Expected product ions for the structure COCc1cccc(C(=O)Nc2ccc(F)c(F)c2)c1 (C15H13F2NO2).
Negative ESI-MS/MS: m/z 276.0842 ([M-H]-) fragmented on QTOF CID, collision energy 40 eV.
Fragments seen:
strong (>30%): 154.0111 245.0652
medium (5-30%): 134.0045 276.0846
weak (<5%): 106.0097 113.9991 243.0475 244.0580
CCS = 171.7
